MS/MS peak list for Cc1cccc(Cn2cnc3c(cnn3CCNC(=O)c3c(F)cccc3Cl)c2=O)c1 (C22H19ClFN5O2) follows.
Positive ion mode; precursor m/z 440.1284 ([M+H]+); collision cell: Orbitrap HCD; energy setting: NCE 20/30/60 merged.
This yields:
79.0540 [0.024]
105.0696 [0.481]
156.9849 [0.695]
200.0273 [1.000]
241.1086 [0.098]
267.1245 [0.122]
422.1178 [0.025]
440.1277 [0.385]
